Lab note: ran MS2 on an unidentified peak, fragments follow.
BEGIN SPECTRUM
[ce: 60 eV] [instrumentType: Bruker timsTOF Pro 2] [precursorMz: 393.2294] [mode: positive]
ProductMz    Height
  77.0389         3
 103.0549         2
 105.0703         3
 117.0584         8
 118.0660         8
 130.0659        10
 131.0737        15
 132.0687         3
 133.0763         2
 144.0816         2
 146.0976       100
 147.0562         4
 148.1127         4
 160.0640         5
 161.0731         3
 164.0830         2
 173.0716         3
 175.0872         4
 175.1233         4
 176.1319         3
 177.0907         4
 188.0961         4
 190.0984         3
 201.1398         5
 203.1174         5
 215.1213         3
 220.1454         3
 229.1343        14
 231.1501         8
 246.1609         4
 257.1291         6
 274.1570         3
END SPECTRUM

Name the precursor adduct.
[M+H]+
What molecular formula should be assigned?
C23H28N4O2
Best-matching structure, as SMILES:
CC(C(=O)Nc1ccc(N2CCCCC2)cc1C(N)=O)N1CCc2ccccc21
Which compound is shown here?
2-[2-(2,3-dihydro-1H-indol-1-yl)propanamido]-5-(piperidin-1-yl)benzamide
